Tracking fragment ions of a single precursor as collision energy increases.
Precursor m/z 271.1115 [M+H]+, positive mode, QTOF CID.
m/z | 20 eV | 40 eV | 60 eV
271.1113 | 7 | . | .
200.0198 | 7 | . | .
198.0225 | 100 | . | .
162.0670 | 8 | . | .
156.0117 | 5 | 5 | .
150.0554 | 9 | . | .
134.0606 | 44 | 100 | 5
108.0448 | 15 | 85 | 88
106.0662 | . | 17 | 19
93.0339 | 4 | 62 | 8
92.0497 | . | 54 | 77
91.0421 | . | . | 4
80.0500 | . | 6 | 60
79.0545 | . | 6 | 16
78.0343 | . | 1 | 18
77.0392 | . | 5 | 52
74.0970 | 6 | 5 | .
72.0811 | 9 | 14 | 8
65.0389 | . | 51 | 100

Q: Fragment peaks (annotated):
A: 198.0225 C8H8NO3S+, 134.0606 C8H8NO+, 106.0662 C7H8N+, 92.0497 C6H6N+, 79.0545 C6H7+, 77.0392 C6H5+, 72.0811 C4H10N+
Q: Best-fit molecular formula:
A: C12H18N2O3S
Q: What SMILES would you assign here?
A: CCN(CC)S(=O)(=O)c1ccc(NC(C)=O)cc1
